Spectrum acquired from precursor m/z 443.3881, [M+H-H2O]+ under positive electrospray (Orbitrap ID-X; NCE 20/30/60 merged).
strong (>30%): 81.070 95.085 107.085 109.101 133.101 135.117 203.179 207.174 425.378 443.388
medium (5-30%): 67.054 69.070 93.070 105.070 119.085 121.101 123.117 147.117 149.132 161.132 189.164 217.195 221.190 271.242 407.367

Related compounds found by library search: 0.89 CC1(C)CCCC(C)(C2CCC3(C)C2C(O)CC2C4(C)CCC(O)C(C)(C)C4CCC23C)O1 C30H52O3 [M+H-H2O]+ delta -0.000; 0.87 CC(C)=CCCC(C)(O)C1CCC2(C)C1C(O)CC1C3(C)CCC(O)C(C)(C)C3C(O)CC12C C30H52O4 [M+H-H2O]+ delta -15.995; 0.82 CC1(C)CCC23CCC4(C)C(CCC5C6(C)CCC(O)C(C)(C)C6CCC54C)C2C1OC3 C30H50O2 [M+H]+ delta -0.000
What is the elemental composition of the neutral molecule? C30H52O3
Losses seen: H2O (water) to 425.378
Chemical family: Prenol lipids / Triterpenoids
Proposed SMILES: C1CC2(C)C(CC(O)C3C(C(C)(O)CCC=C(C)C)CCC32C)C2(C)CCC(O)C(C)(C)C12
Identify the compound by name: Protopanaxadiol
